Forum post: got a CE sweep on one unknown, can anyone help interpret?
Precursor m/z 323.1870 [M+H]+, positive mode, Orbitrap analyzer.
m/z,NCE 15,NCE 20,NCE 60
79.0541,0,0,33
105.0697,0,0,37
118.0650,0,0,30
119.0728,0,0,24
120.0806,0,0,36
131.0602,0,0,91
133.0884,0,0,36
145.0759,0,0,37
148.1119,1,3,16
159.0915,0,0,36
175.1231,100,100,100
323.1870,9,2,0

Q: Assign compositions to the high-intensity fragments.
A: 175.1231 C11H15N2+, 159.0915 C10H11N2+, 148.1119 C10H14N+, 145.0759 C9H9N2+, 133.0884 C9H11N+, 131.0602 C8H7N2+, 120.0806 C8H10N+, 119.0728 C8H9N+
Q: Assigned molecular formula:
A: C19H22N4O
Q: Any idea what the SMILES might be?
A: CCN(CC)c1ccc(C=Nn2c(C)cc(C)c(C#N)c2=O)cc1
